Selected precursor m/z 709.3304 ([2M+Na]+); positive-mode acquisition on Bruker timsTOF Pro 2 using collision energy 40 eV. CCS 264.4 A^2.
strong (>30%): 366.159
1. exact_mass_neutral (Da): 343.1696
2. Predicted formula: C19H22FN3O2
3. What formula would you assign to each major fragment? 366.159 C19H22FN3NaO2+
